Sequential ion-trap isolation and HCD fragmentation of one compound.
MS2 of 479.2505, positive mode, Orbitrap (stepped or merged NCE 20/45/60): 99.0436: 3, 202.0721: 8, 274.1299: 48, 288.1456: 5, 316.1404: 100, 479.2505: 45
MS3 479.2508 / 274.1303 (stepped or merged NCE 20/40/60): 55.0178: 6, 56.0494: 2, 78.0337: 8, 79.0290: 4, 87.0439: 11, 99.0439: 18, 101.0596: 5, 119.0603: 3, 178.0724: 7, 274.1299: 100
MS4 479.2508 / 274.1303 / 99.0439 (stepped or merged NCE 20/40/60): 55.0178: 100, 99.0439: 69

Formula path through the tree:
C24H31N8O3+, minus C11H15N3O gives C13H16N5O2+, minus C8H9N5 gives C5H7O2+
Q: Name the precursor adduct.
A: [M+H]+
Q: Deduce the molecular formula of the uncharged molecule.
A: C24H30N8O3
Q: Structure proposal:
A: O=C(CCc1nnc2ccc(N3CCC4(CC3)OCCO4)nn12)N1CCN(c2ccccn2)CC1
